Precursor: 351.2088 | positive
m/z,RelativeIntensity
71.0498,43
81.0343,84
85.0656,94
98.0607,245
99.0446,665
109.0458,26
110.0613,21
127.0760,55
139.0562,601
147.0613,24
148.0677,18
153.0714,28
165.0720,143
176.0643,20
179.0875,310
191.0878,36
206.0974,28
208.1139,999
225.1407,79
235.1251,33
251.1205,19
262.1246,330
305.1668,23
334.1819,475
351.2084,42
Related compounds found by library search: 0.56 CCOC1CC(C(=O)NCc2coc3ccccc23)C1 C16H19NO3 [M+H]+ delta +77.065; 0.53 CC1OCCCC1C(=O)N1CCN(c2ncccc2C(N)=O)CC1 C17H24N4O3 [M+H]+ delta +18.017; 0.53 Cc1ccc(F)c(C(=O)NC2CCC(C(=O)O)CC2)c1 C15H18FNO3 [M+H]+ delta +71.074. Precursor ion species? [M+H]+. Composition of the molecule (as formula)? C19H27FN2O3. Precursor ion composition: C19H28FN2O3+. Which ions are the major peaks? 334.1819 C19H25FNO3+, 262.1246 C15H17FNO2+, 208.1139 C12H15FNO+, 179.0875 C11H12FO+, 165.0720 C10H10FO+, 139.0562 C8H8FO+, 99.0446 C5H7O2+, 98.0607 C5H8NO+. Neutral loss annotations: H3N (ammonia) to 334.1819. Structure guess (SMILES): CCOC1CC(C(=O)NC2CNCCC2c2ccc(OC)c(F)c2)C1. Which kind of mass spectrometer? Bruker timsTOF Pro 2. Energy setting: 40 eV. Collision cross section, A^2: 179.6.
